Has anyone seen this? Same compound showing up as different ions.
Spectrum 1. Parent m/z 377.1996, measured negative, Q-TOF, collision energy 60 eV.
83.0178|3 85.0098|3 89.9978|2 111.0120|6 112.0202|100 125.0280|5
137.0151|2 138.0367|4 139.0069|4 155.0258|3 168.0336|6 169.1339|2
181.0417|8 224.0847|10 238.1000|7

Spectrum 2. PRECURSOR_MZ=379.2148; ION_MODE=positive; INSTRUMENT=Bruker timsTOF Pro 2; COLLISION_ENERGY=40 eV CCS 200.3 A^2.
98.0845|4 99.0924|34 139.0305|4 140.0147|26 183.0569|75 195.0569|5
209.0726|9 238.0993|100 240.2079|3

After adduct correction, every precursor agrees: 378.2069 from 377.1996 as [M-H]-; 378.2075 from 379.2148 as [M+H]+.
Proposed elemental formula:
C19H27FN4O3
Main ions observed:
from the [M-H]- precursor, 238.1000 C11H13FN3O2-; 224.0847 C10H11FN3O2-; 181.0417 C8H6FN2O2-; 168.0336 C7H5FN2O2-; 112.0202 C5H3FNO-
What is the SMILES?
CC1CCC(NC(=O)CN2CCN(C(=O)c3cc(F)c[nH]c3=O)CC2)CC1
